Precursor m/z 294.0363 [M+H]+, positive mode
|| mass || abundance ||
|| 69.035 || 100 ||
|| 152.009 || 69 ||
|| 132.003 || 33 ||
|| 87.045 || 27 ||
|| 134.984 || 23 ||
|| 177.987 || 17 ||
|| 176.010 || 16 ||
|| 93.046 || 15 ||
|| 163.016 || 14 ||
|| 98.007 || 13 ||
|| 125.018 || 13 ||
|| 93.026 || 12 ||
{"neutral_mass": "293.0282", "formula": "C9H9F2N3O4S", "precursor_ion": "C9H10F2N3O4S+", "fragments": "177.987 C7HFN3S+; 87.045 C4H7O2+; 69.035 C4H5O+", "smiles": "O=C(O)C1CCC(C(=O)Nc2nnc(C(F)F)s2)O1", "name": "(2R,5S)-5-{[5-(difluoromethyl)-1,3,4-thiadiazol-2-yl]carbamoyl}oxolane-2-carboxylic acid", "instrument": "Bruker timsTOF Pro 2", "collision_energy": "60 eV"}
